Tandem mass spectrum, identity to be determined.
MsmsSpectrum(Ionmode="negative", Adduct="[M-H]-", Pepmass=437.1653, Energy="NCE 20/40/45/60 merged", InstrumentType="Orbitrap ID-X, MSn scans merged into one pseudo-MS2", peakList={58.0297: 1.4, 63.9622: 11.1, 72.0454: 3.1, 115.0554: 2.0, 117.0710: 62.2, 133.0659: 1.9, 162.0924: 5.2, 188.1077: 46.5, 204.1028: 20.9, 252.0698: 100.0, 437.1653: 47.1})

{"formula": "C23H26N4O3S", "rdbe": "13", "smiles": "CC(=O)N1CCc2ccc(S(=O)(=O)Nc3cc(-c4cc(C)cc(C)c4)[nH]n3)cc2CC1", "name": "3-acetyl-N-[3-(3,5-dimethylphenyl)-1H-pyrazol-5-yl]-2,3,4,5-tetrahydro-1H-3-benzazepine-7-sulfonamide"}
